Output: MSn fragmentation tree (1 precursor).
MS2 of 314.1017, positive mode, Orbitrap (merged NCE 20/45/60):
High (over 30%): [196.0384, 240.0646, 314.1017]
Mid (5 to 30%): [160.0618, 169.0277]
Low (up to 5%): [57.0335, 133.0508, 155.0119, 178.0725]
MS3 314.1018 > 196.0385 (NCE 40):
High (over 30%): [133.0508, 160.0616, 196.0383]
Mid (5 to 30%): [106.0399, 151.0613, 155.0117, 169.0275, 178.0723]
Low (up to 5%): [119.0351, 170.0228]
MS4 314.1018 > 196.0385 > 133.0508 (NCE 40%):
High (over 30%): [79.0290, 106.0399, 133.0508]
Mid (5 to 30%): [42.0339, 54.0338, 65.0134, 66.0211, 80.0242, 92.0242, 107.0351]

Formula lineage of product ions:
C12H17ClN5O3+ -(C5H10O3)-> C7H7ClN5+ -(CH2ClN)-> C6H5N4+
Which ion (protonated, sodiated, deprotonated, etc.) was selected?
[M+H]+
MolecularFormula:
C12H16ClN5O3
SMILES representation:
OCC(O)Cn1cnc(Cl)c2nc(N3CCOCC3)nc1-2
Give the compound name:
3-[6-chloro-8-(4-morpholinyl)-3H-purin-3-yl]-1,2-propanediol
